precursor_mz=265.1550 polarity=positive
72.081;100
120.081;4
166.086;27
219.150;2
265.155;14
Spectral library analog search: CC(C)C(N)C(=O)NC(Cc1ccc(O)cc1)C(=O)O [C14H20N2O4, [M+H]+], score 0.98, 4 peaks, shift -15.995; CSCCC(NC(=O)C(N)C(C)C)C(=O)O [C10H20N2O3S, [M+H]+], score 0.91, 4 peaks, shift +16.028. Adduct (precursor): [M+H]+. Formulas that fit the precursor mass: C14H20N2O3 (+1.3 ppm), C7H20N8OS (-1.3 ppm), C12H22F2N2S (+2.1 ppm), C11H21FN2O4 (-3.1 ppm); 5 CHNOPSFCl formulas within 5 ppm. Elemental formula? C14H20N2O3. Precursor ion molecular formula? C14H21N2O3+. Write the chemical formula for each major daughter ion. 166.086 C9H12NO2+, 120.081 C8H10N+, 72.081 C4H10N+. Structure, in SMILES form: CC(C)C(N)C(=O)NC(Cc1ccccc1)C(=O)O. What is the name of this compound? H-val-phe-oh. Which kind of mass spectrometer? Orbitrap ID-X. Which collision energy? NCE 15.
